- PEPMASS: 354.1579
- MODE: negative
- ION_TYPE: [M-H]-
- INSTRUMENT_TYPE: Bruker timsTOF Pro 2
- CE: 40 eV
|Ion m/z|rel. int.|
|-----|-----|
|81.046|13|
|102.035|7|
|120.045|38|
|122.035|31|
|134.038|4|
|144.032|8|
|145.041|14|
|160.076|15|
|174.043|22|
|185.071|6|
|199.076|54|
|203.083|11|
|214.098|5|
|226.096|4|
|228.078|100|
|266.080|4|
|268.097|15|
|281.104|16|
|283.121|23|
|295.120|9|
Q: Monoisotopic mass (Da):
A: 355.1644
Q: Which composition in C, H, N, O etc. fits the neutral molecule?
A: C18H21N5O3
Q: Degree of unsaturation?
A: 11
Q: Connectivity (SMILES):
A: N(C(=O)c1cccc(C(=O)NC2CC2)c1)c1cc(C)n(CC(=O)NC)n1
